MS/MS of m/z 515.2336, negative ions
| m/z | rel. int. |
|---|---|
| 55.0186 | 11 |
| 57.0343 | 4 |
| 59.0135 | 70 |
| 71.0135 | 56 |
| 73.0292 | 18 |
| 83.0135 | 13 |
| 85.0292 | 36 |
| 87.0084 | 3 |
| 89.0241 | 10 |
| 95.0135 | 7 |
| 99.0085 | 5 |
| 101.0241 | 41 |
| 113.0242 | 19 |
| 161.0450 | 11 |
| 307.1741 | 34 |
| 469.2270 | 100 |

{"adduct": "[M+HCOO]-", "candidate_formulas": "C25H40ClO4P (+0.3 ppm), C17H33ClF6N6 (-1.2 ppm), C20H38O12 (-2.0 ppm), C12H30F4N10O5 (+3.7 ppm); 84 CHNOPSFCl formulas within 5 ppm", "formula": "C20H38O12", "precursor_ion": "C21H39O14-", "fragments": "469.2270 C20H37O12-, 307.1741 C14H27O7-, 113.0242 C5H5O3-, 101.0241 C4H5O3-, 85.0292 C4H5O2-, 73.0292 C3H5O2-, 71.0135 C3H3O2-, 59.0135 C2H3O2-", "class": "Lipids and lipid-like molecules > Fatty Acyls > Fatty acyl glycosides", "smiles": "CC(C)CCC(O)CCOC1OC(CO)C(O)C(O)C1OC1OC(CO)C(O)C(O)C1O", "instrument": "Orbitrap ID-X", "collision_energy": "stepped or merged NCE 15/20/60"}
